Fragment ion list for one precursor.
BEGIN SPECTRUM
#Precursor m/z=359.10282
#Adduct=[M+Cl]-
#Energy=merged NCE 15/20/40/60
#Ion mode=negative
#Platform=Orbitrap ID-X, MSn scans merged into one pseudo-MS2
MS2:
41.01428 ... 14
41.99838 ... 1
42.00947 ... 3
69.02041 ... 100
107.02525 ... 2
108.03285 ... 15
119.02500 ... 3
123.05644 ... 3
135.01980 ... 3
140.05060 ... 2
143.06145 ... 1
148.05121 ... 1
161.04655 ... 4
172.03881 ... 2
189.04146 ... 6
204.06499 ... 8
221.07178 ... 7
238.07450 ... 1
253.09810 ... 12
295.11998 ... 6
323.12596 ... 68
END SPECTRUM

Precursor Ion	C16H16ClN6O2-
Fragments	323.12596 C16H15N6O2-, 253.09810 C15H13N2O2-, 69.02041 CHN4-
Formula	C16H16N6O2
Rdbe	12
Groups	amide, methoxy, benzene ring, pyridine
Smiles	COc1ncccc1NC(=O)C(Cc1ccccc1)n1cnnn1
